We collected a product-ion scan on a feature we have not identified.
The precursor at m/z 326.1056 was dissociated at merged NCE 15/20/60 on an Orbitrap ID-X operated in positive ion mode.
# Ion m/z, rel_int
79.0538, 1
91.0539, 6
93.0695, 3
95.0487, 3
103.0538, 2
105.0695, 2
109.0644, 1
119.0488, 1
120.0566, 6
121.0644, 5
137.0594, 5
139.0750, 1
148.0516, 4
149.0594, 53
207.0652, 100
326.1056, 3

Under [M+H]+, neutral M equals 326.1056 - 1.0073 = 325.0983 Da.
The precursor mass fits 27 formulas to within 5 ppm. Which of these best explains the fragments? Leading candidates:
C15H19NO5S -0.2 ppm, 100%
C17H16N3O2P +1.0 ppm, 49%
C10H20ClN5O3S +2.4 ppm, 69%
C9H20N5O4PS +3.0 ppm, 100%
C10H19F4NO4S +3.8 ppm, 51%
Parsimony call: C15H19NO5S (-0.2 ppm, RDBE 7) beats C9H20N5O4PS, which covers the fragments equally but needs more heteroatom kinds.
Can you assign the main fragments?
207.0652 C11H11O4+, loss of C4H9NOS
149.0594 C9H9O2+, loss of C6H11NO3S
148.0516 C9H8O2+, loss of C6H12NO3S
137.0594 C8H9O2+, loss of C7H11NO3S
121.0644 C8H9O+, loss of C7H11NO4S
120.0566 C8H8O+, loss of C7H12NO4S
93.0695 C7H9+, loss of C8H11NO5S
91.0539 C7H7+, loss of C8H13NO5S
These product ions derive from Cc1cc(C(=O)N2CC[S+]([O-])CC2)cc(C)c1OCC(=O)O, molecular formula C15H19NO5S.
